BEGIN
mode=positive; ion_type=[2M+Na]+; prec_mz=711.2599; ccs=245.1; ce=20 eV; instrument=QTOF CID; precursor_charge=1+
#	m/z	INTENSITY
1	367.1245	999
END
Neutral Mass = 344.1348
Formula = C16H19F3N2O3
